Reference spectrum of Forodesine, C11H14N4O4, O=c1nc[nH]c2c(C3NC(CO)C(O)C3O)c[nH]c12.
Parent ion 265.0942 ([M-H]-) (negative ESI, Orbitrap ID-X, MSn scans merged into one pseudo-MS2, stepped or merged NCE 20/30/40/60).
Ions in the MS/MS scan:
(78.035 15) [C5H4N-] (104.038 31) (105.045 100) (133.040 79) [C7H5N2O-] (146.035 17) [C7H4N3O-] (148.051 16) [C7H6N3O-] (176.046 79) [C8H6N3O2-] (265.093 73) [C11H13N4O4-]
